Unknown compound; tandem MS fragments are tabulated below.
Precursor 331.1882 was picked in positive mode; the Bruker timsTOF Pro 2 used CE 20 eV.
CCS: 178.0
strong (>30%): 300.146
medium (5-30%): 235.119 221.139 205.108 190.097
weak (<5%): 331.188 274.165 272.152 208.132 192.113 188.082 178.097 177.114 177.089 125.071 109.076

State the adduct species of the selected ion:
[M+H]+
Neutral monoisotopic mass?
330.1804
Formula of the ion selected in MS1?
C16H23N6O2+
Fragment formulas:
300.146 C15H18N5O2+; 235.119 C11H15N4O2+; 221.139 C11H17N4O+; 205.108 C10H13N4O+; 190.097 C10H12N3O+; 178.097 C9H12N3O+; 125.071 C6H9N2O+; 109.076 C6H9N2+
Fragment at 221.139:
C11H17N4O+
Losses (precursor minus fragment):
CH5N (methylamine) to 300.146
Molecular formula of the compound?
C16H22N6O2
How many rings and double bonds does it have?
9
Please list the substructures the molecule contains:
lactam, secondary amine, pyrazole
Structure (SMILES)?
Cc1c(C2C(NCc3nc(C4CC4)no3)CC(=O)N2C)cnn1C
